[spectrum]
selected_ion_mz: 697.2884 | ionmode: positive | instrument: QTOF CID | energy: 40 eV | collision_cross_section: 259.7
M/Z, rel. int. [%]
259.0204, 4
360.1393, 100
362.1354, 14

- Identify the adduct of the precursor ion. [2M+Na]+
- What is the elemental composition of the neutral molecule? C13H27N3O3S2
- Annotated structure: CCCN(CCC)C(=O)NCCS(=O)(=O)N1CCSCC1
- What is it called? 3,3-dipropyl-1-[2-(thiomorpholine-4-sulfonyl)ethyl]urea
